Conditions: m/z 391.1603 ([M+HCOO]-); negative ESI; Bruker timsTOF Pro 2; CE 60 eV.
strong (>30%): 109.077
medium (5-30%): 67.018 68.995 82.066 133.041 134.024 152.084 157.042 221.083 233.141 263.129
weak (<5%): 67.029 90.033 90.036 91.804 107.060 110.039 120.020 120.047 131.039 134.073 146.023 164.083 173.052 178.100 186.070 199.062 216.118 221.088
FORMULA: C15H21F3N4O2
SMILES: CCCn1cc(C(=O)NC2CCC(C(F)(F)F)N(C(C)=O)C2)cn1
